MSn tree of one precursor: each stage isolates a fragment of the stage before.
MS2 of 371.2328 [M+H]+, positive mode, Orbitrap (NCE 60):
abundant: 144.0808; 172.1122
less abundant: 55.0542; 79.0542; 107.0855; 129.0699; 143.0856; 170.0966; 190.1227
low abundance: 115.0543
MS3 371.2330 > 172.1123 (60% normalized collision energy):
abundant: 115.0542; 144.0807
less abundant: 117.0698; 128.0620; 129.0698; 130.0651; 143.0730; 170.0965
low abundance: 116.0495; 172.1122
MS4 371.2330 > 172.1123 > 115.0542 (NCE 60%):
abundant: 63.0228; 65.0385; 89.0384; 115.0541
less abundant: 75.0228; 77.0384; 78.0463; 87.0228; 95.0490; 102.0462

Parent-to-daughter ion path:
C22H31N2O3+ -(C10H17NO3)-> C12H14N+ -(C3H7N)-> C9H7+
FORMULA	C22H30N2O3
SMILES	C(=O)(CCC1CCCC1)NCC(=O)N1CCCC2(C1)OCc1ccccc12
